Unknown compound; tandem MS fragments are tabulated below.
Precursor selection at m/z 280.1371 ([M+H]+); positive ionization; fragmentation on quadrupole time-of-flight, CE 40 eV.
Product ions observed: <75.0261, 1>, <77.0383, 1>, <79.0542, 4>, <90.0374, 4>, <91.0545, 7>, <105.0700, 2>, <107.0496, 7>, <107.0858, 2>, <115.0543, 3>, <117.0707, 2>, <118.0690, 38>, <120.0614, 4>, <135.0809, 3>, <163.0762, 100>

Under [M+H]+, neutral M equals 280.1371 - 1.0073 = 279.1298 Da.
13 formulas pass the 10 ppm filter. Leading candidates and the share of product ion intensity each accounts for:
C15H21NO2S +1.9 ppm, 100%
C10H22ClN5S +4.9 ppm, 89%
C8H18FN7OS +7.4 ppm, 100%
Tie-break: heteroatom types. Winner C15H21NO2S (+1.9 ppm, RDBE 6); runner-up C8H18FN7OS needs more element kinds.
Taking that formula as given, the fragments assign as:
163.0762 C10H11O2+, loss of C5H11NS
118.0690 C5H12NS+, loss of C10H10O2
91.0545 C7H7+, loss of C8H15NO2S; benzyl/tropylium
90.0374 C3H8NS+, loss of C12H14O2
79.0542 C6H7+, loss of C9H15NO2S
Bond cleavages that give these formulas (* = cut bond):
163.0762 *C(=O)c1cc(C(C)C)ccc1O
118.0690 *N1CCCSCC1
On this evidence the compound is 4-(propan-2-yl)-2-(1,4-thiazepane-4-carbonyl)phenol (C15H21NO2S), SMILES CC(C)c1ccc(O)c(C(=O)N2CCCSCC2)c1.
